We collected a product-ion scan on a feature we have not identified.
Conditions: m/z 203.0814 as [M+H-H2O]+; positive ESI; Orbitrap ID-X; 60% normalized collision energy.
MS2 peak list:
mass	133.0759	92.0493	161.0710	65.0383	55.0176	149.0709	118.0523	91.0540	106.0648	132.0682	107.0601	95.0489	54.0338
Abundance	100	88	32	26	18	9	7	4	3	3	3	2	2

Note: [M+H-H2O]+ assumed; M = 203.0814 + 17.0033 = 220.0847 Da.
At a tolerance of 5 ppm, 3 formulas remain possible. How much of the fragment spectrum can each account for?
C11H12N2O3 -0.5 ppm, 100%
C6H13ClN6O +3.4 ppm, 54%
Evidence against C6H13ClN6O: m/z 133.0759 is matched only by C8H9N2+ from C11H12N2O3.
best_formula=C11H12N2O3 ppm_error=-0.5 rdbe=7
Peak-by-peak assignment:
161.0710 C9H9N2O+, loss of C2H2O
149.0709 C8H9N2O+, loss of C3H2O
133.0759 C8H9N2+, loss of C3H2O2
118.0523 C7H6N2+, loss of C4H5O2
55.0176 C3H3O+, loss of C8H8N2O
With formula C11H12N2O3, the structure that explains the spectrum is c1ccc2c(c1)n(CCC(=O)O)c(=O)n2C.
